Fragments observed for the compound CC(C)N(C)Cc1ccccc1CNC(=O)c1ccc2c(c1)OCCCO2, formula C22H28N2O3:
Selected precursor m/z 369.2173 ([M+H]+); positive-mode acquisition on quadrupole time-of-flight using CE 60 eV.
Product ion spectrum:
> 30 %: 149.024 177.056
5–30 %: 93.071 105.071 107.013 121.029 137.024 149.061
Ion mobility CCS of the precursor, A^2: 194.6
